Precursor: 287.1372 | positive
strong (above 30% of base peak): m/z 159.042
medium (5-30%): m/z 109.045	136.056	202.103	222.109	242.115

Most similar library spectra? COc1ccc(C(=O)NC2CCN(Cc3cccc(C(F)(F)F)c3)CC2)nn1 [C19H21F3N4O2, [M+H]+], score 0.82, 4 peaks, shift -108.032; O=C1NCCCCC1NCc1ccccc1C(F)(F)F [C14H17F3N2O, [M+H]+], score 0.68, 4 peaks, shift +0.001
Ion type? [M+H]+
Composition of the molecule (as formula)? C14H17F3N2O
Which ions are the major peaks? 242.115 C13H15F3N+, 222.109 C13H14F2N+, 202.103 C13H13FN+, 159.042 C8H6F3+, 136.056 C8H7FN+, 109.045 C7H6F+
Unsaturation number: 6
Which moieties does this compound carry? amide, secondary amine, benzene ring, trifluoromethyl
Structure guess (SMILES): NC(=O)C1(NCc2ccccc2C(F)(F)F)CCCC1
Instrument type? Bruker timsTOF Pro 2
CE: 40 eV
CCS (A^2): 157.8
